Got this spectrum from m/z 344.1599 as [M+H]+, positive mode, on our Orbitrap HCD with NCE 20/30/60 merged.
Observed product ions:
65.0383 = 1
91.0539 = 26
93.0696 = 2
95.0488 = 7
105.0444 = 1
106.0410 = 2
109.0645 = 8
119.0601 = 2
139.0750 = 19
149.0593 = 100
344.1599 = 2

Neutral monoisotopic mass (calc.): 343.1532
Identify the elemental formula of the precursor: C18H22N3O4+
Peak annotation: 149.0593 C9H9O2+, 109.0645 C7H9O+, 91.0539 C7H7+
Looking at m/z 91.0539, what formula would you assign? C7H7+
The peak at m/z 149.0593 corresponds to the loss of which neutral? C9H13N3O2
Provide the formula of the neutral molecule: C18H21N3O4
RDBE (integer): 10
Functional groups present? amide, methoxy, benzene ring, piperazine
Assigned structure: COc1cc(C(=O)N2CCN(C(=O)c3ncoc3C)CC2)ccc1C
